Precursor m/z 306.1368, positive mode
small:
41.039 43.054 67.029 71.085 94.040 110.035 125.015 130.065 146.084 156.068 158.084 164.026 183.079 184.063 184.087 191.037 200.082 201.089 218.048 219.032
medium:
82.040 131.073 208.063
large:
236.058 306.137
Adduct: [M+H]+
Formula: C16H20ClN3O
Smiles: Cc1c(Cl)cccc1-n1ccnc(NCCC(C)C)c1=O
Instrument: Orbitrap ID-X
Collision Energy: NCE 20/45/60 merged
